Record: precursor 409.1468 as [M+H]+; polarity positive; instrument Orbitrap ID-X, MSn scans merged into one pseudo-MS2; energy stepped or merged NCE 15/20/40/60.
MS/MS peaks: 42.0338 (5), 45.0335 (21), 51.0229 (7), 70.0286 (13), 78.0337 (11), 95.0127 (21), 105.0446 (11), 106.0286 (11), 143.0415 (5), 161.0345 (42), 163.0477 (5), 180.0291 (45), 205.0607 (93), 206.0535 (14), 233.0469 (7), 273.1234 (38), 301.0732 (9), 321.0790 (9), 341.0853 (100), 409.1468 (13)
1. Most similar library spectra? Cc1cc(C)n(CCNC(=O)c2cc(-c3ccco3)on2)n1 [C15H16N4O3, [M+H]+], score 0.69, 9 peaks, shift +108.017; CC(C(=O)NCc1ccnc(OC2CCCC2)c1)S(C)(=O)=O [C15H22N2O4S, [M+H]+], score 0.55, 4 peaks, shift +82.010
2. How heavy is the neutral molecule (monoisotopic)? 408.1409
3. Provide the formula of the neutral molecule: C19H19F3N4O3
4. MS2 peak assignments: 341.0853 C14H12F3N4O3+; 273.1234 C15H17N2O3+; 206.0535 C7H7F3N3O+; 205.0607 C10H9N2O3+; 161.0345 C8H5N2O2+; 106.0286 C6H4NO+; 78.0337 C5H4N+; 70.0286 C3H4NO+
5. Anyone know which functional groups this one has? amide; furan; pyrazole; trifluoromethyl
6. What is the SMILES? O=C(c1cc(-c2ccco2)on1)N(CCn1ccc(C(F)(F)F)n1)C1CCCC1
